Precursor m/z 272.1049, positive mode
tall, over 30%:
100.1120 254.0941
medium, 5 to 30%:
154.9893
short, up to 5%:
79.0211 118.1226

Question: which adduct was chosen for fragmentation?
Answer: [M+H]+
Question: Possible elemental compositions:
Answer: C13H18ClNO3 (+0.4 ppm), C11H20ClF2NS (+1.2 ppm), C6H18ClN7OS (-2.2 ppm), C8H19Cl2N5O (+3.5 ppm), C9H19F2N3S2 (-4.5 ppm); 14 CHNOPSFCl formulas within 5 ppm
Question: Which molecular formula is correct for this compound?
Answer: C13H18ClNO3
Question: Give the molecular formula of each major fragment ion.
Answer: 254.0941 C13H17ClNO2+, 154.9893 C7H4ClO2+, 118.1226 C6H16NO+, 100.1120 C6H14N+
Question: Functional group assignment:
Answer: amide; phenol; alcohol; benzene ring; aryl chloride
Question: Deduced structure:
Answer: CCN(CC(C)(C)O)C(=O)c1cc(Cl)ccc1O
Question: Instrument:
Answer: Orbitrap ID-X
Question: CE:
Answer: NCE 20%
